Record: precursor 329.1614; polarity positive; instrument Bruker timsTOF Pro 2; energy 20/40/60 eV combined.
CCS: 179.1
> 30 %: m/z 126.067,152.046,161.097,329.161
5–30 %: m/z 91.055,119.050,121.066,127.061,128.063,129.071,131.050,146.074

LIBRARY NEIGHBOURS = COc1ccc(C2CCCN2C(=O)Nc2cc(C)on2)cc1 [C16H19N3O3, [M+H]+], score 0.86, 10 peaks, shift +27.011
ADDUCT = [M+H]+
NEUTRAL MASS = 328.1535
FORMULA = C17H20N4O3
SMILES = COc1ccc(C(NC(=O)Nc2cncnc2OC)C2CC2)cc1
